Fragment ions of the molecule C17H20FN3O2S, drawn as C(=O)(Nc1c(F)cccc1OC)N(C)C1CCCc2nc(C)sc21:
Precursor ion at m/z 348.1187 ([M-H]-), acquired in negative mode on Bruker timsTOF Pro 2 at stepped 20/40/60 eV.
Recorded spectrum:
intense, > 30 % | 348.1192 [C17H19FN3O2S-]
moderate, 5–30 % | 70.9956	125.0289 [C6H4FNO-]	140.0516 [C7H7FNO-]	152.0159 [C7H3FNO2-]	162.0461	177.0673 [C9H9N2O2-]	181.0809 [C9H13N2S-]	271.0885	328.1131 [C17H18N3O2S-]
faint, ≤ 5 % | 112.0225 [C5H6NS-]	259.0743
